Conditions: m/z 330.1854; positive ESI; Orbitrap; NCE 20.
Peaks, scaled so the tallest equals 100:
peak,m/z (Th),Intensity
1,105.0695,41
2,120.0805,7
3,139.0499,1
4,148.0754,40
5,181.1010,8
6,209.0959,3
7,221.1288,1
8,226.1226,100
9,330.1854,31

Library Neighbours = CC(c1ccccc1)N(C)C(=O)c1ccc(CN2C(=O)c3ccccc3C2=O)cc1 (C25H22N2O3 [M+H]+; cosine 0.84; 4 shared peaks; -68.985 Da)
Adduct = [M+H]+
Candidate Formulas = C23H23NO (+0.5 ppm), C13H21F2N7O (+1.7 ppm), C11H26F2N5O2P (-3.3 ppm), C14H29ClFNO4 (+3.7 ppm); 14 CHNOPSFCl formulas within 5 ppm
Formula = C23H23NO
Fragments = 226.1226 C15H16NO+; 181.1010 C14H13+; 148.0754 C9H10NO+; 120.0805 C8H10N+; 105.0695 C8H9+
Groups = amide, benzene ring
Smiles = c1ccccc1C(C)(C(=O)NC(C)c1ccccc1)c1ccccc1
